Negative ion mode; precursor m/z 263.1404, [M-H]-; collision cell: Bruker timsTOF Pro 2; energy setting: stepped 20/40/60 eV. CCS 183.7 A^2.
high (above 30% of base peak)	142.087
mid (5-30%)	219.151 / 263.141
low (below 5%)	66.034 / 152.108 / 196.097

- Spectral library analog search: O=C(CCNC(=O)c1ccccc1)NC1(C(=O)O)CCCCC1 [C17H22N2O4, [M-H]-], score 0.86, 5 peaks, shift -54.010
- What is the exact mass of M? 264.1474
- Best-fit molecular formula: C14H20N2O3
- Fragment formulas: 219.151 C13H19N2O-, 196.097 C10H14NO3-, 142.087 C7H12NO2-
- Which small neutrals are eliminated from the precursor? CO2 (carbon dioxide) to 219.151
- Functional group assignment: carboxylic acid; amide; piperidine
- SMILES: O=C(O)CC1CCCCN1C(=O)CCn1cccc1
